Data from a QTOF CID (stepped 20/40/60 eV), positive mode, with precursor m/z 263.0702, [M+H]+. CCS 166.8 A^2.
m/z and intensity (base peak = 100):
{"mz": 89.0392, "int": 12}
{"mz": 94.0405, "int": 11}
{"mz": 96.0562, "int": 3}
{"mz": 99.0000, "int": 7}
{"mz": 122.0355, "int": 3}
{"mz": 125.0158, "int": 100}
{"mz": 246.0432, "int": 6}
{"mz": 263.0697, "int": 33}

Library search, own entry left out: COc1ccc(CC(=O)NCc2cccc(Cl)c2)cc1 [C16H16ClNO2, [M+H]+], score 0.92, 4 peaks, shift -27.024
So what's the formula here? C12H11ClN4O
Precursor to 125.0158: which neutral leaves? C5H6N4O
Proposed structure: Nc1nccnc1C(=O)NCc1cccc(Cl)c1
